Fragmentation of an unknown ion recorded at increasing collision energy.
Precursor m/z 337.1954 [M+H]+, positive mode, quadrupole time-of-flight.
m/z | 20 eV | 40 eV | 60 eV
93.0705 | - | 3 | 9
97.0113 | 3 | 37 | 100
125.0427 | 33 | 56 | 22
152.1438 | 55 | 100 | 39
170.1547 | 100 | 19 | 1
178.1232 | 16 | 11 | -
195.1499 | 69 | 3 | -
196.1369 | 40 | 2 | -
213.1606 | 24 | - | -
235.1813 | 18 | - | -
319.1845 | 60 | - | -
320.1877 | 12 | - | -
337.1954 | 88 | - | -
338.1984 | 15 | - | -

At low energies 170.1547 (C10H20NO+) dominates the spectrum; 97.0113 (C5H5S+) does so at high energies.
- Which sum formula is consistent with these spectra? C18H28N2O2S
- Canonical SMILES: s1cccc1C(CC)NC(=O)N1CCCC1C1CCCCC1O
